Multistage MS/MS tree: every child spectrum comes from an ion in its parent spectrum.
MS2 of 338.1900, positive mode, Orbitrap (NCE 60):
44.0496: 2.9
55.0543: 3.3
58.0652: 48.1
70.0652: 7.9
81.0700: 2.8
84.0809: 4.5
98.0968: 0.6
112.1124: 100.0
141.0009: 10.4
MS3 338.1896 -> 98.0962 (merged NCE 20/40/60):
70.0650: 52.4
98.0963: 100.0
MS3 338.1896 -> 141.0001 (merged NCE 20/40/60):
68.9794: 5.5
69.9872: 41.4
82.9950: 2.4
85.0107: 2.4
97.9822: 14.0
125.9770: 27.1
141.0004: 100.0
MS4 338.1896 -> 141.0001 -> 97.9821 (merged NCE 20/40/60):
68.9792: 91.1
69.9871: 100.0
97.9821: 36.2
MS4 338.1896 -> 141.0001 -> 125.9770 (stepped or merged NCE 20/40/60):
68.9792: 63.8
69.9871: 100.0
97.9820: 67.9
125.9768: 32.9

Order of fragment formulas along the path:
C17H28N3O2S+ -(C11H16N2O2S)-> C6H12N+
C17H28N3O2S+ -(C11H23N3)-> C6H5O2S+ -(C2H3O)-> C4H2OS+
C17H28N3O2S+ -(C11H23N3)-> C6H5O2S+ -(CH3)-> C5H2O2S+
Name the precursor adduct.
[M+H]+
What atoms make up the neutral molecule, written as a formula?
C17H27N3O2S
Identify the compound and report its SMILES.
COc1ccsc1C(=O)N1CCN(CC2CCCCN2C)CC1
